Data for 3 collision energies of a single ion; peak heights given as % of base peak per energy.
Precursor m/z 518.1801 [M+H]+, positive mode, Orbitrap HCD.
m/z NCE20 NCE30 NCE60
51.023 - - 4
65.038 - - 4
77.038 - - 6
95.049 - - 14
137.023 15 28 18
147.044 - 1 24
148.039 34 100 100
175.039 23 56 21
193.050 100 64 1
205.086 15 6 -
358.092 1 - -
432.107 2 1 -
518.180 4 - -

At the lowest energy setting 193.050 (C10H9O4+) is the base peak; at the highest, 148.039 (C8H6NO2+) is.
- What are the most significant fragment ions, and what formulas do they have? 205.086 C12H13O3+; 193.050 C10H9O4+; 175.039 C10H7O3+; 148.039 C8H6NO2+; 147.044 C9H7O2+; 137.023 C7H5O3+; 95.049 C6H7O+
- Formula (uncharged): C29H27NO8
- Which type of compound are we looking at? Benzene and substituted derivatives / Benzophenones
- Which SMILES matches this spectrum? O=C(O)CCc1cc(C(=O)c2ccc(OC3CCCC3)cc2O)ccc1OCc1ccc2c(=O)[nH]oc2c1
